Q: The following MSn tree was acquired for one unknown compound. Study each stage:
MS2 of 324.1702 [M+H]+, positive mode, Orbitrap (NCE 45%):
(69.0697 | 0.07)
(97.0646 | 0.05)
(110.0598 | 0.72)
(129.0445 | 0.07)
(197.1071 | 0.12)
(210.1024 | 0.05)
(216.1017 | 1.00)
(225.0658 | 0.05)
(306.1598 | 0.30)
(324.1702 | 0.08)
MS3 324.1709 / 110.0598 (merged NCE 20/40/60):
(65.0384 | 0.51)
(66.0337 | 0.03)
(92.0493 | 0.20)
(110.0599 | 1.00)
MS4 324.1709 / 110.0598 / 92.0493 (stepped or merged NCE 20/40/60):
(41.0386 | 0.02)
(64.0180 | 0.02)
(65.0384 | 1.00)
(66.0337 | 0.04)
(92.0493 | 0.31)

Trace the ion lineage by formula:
C19H22N3O2+, minus C13H14N2O gives C6H8NO+, minus H2O gives C6H6N+
Assigned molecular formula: C19H21N3O2. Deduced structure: Cc1ccnc(NC(=O)c2cccc(NC(=O)C3CCCC3)c2)c1. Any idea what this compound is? 3-[(cyclopentylcarbonyl)amino]-N-(4-methyl-2-pyridinyl)benzamide.
